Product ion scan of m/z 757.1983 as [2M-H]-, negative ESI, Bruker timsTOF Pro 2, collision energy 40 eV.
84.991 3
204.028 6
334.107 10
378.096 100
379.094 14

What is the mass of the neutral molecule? 379.1031
Formula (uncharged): C19H16F3NO4
Key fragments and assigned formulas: 378.096 C19H15F3NO4-; 204.028 C8H5F3NO2-
Compound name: rac-(3R,4R)-4-phenyl-1-[2-(trifluoromethoxy)benzoyl]pyrrolidine-3-carboxylic acid
Write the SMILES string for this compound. O=C(O)C1CN(C(=O)c2ccccc2OC(F)(F)F)CC1c1ccccc1
